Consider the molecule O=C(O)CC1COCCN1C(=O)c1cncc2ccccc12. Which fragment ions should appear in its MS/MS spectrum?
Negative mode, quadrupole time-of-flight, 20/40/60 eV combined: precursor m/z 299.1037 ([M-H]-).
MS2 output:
| m/z | rel. int. |
|---|---|
| 128.021 | 98 |
| 128.049 | 176 |
| 158.048 | 65 |
| 251.047 | 101 |
| 255.115 | 999 |
| 299.104 | 44 |
Ion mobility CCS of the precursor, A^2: 188.2
